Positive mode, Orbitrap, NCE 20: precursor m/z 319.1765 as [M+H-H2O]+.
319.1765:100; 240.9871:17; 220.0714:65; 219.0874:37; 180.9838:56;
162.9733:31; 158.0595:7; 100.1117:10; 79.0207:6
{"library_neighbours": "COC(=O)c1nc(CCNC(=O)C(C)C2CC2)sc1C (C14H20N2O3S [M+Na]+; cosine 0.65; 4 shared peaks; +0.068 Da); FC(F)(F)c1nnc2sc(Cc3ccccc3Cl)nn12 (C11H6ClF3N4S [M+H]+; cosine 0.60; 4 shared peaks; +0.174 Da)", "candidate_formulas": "C16H24N4O4 (+0.1 ppm), C14H26F2N4OS (+0.7 ppm), C16H32O3S2 (+1.5 ppm), C11H25ClN8O2 (+2.6 ppm), C15H28O8 (+4.1 ppm); 15 CHNOPSFCl formulas within 5 ppm", "formula": "C16H24N4O4", "fragments": "220.0714 C10H10N3O3+; 219.0874 C10H11N4O2+; 100.1117 C6H14N+", "smiles": "CCC(C)C(CO)NC(=O)CCc1c(C)[nH]c2cc(=O)[nH]n2c1=O"}
